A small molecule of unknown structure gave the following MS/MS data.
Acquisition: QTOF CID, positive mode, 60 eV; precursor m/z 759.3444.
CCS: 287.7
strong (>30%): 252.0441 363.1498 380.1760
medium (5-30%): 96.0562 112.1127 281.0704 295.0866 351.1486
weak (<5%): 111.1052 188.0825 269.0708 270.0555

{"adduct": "[2M+H]+", "formula": "C17H25N5O3S", "name": "1-(3-methyl-1-{4-[(1-methyl-1H-1,2,4-triazol-5-yl)methoxy]benzenesulfonyl}piperidin-2-yl)methanamine", "smiles": "c1cc(S(=O)(=O)N2CCCC(C)C2CN)ccc1OCc1ncnn1C"}
